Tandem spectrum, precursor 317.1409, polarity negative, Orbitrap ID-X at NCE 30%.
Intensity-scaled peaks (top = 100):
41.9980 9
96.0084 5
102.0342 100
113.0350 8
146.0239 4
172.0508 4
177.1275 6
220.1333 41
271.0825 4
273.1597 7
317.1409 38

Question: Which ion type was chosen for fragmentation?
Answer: [M-H]-
Question: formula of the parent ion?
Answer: C19H17N4O-
Question: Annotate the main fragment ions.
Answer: 41.9980 CNO-
Question: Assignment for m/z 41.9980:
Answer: CNO-
Question: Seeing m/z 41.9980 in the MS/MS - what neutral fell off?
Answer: C18H17N3
Question: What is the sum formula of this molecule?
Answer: C19H18N4O
Question: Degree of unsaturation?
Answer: 13
Question: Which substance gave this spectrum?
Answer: 4-CYANO-N-{[1-(PROPAN-2-YL)-1H-1,3-BENZODIAZOL-5-YL]METHYL}BENZAMIDE
Question: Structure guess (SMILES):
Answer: CC(C)n1cnc2cc(CNC(=O)c3ccc(C#N)cc3)ccc21
